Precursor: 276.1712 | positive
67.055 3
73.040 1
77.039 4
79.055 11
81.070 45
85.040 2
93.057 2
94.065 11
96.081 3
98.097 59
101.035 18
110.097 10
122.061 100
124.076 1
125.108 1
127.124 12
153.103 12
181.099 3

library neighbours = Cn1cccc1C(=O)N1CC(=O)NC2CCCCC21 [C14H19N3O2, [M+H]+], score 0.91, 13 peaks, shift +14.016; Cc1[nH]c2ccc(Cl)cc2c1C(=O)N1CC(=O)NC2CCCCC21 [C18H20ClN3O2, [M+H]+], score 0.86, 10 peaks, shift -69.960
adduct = [M+H]+
candidate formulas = C15H21N3O2 (+2.0 ppm), C13H26NO3P (-4.0 ppm), C14H26ClNO2 (-4.7 ppm), C10H21F4N3O (+6.7 ppm); 8 CHNOPSFCl formulas within 10 ppm
formula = C15H21N3O2
fragments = 153.103 C8H13N2O+, 127.124 C7H15N2+, 122.061 C7H8NO+, 101.035 C3H5N2O2+, 98.097 C6H12N+, 94.065 C6H8N+, 81.070 C6H9+, 79.055 C6H7+
smiles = Cc1cc(C)c(C(=O)N2CC(=O)NC3CCCCC32)[nH]1
name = 4-(3,5-dimethyl-1H-pyrrole-2-carbonyl)-decahydroquinoxalin-2-one
instrument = Bruker timsTOF Pro 2
collision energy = 40 eV
ccs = 166.4
